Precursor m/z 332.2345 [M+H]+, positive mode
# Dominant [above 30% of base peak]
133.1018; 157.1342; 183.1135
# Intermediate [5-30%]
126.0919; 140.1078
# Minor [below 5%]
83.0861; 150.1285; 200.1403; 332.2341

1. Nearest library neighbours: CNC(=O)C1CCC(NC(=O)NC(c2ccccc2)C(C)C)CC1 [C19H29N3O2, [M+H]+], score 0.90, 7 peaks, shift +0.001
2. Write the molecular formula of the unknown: C19H29N3O2
3. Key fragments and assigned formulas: 183.1135 C9H15N2O2+, 157.1342 C8H17N2O+, 140.1078 C8H14NO+, 133.1018 C10H13+, 126.0919 C7H12NO+
4. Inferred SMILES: CNC(=O)C1CCC(NC(=O)NC(C)c2cc(C)cc(C)c2)CC1
5. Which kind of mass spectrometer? Bruker timsTOF Pro 2
6. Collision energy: 20 eV
7. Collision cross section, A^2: 185.2
